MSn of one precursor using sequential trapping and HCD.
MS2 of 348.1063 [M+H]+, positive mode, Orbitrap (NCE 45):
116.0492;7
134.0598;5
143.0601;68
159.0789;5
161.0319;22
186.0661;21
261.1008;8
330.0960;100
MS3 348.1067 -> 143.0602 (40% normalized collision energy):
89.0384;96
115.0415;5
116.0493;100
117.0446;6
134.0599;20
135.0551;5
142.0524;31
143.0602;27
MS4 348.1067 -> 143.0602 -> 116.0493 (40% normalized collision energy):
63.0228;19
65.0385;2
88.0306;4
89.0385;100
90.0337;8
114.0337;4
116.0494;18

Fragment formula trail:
C16H13F3N5O+ -(C7H6F3N3O)-> C9H7N2+ -(CHN)-> C8H6N+
- Which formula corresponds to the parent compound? C16H12F3N5O
- Connectivity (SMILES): c1(-c2cccc(NC(=O)c3cc(C(F)(F)F)nc(C)n3)c2)ccn[nH]1
